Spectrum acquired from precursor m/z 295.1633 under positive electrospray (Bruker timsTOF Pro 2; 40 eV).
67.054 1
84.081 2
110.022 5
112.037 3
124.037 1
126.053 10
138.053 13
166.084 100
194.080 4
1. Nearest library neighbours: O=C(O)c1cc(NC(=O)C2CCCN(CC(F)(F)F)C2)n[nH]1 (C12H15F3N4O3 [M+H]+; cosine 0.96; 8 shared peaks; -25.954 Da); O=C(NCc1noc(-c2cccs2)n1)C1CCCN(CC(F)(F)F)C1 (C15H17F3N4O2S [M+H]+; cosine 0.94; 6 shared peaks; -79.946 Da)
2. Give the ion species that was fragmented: [M+H]+
3. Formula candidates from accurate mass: C13H21F3N2O2 (+1.7 ppm), C16H23FN2S (-2.0 ppm), C10H23ClN6O2 (-3.7 ppm), C15H22N2O4 (-6.6 ppm), C8H22N8O2S (-8.9 ppm); 20 CHNOPSFCl formulas within 10 ppm
4. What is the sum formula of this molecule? C13H21F3N2O2
5. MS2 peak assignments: 166.084 C7H11F3N+, 138.053 C5H7F3N+, 126.053 C4H7F3N+
6. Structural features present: amide; alcohol; tertiary amine; piperidine; trifluoromethyl
7. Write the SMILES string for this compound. CC1(O)CC(NC(=O)C2CCCN(CC(F)(F)F)C2)C1
8. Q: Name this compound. N-[(1r,3s)-3-hydroxy-3-methylcyclobutyl]-1-(2,2,2-trifluoroethyl)piperidine-3-carboxamide
